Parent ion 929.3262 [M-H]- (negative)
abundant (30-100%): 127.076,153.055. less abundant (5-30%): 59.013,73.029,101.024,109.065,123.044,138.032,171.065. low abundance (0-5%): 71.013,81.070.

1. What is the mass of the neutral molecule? 930.3369
2. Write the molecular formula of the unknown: C42H58O23
3. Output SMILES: CC(=O)OCC1OC(OC(CC(=O)OCc2ccc(OC3OC(CO)C(O)C(O)C3O)cc2)(CC(C)C)C(=O)OCc2ccc(OC3OC(CO)C(O)C(O)C3O)cc2)C(O)C(O)C1O
4. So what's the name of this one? Gymnoside III
5. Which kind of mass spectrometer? Orbitrap ID-X
6. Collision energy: NCE 60
